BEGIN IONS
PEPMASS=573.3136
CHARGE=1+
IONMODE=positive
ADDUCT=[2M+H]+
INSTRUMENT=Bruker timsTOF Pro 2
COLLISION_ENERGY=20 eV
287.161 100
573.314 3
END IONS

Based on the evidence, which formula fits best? C13H22N2O5. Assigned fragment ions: 287.161 C13H23N2O5+.
